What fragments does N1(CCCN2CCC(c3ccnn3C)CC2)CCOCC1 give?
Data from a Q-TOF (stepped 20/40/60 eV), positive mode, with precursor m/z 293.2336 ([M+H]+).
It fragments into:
|M/Z|height|Ion|
|-----|-----|-----|
|70.065|67|C4H8N+|
|80.049|21|C5H6N+|
|94.066|22|C6H8N+|
|95.060|36|C5H7N2+|
|100.076|639|C5H10NO+|
|107.061|129|C6H7N2+|
|121.076|33|C7H9N2+|
|128.107|723|C7H14NO+|
|135.092|120|C8H11N2+|
|137.108|83|C8H13N2+|
|178.135|388|C10H16N3+|
|206.166|715|C12H20N3+|
|293.234|999|C16H29N4O+|
Collision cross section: 171.7
